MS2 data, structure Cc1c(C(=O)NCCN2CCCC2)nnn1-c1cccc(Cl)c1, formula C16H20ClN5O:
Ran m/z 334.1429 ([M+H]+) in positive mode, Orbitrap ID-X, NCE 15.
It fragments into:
98.096	3	C6H12N+
263.069	22	C12H12ClN4O+
334.143	100	C16H21ClN5O+
